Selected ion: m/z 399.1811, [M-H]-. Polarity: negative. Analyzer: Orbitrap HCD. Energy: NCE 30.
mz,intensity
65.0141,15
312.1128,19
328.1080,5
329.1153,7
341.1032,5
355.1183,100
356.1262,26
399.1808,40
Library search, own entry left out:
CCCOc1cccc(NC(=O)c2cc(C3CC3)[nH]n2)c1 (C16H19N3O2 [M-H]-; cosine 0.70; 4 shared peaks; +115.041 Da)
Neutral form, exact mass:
400.1899
Anyone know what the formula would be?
C24H24N4O2
Detected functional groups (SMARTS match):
alcohol; nitrile; benzene ring; pyrazole
Give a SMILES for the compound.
Cc1[nH]nc2c1C(c1cc(CO)cc(-c3ccccc3)c1)(C(C)C)C(C#N)=C(N)O2
Compound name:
SHIN1
